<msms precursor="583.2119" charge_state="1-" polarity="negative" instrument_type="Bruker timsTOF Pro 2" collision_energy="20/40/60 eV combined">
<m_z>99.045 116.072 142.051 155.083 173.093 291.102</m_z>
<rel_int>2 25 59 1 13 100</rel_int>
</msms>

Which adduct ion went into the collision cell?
[2M-H]-
What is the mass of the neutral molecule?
292.1093
What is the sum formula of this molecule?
C11H20N2O5S
Which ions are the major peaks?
291.102 C11H19N2O5S-, 173.093 C7H13N2O3-, 142.051 C6H8NO3-, 116.072 C5H10NO2-
Can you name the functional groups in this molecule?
carboxylic acid; sulfone; urea
Q: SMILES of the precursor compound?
CC(C)C(NC(=O)N(C)C1CCS(=O)(=O)C1)C(=O)O
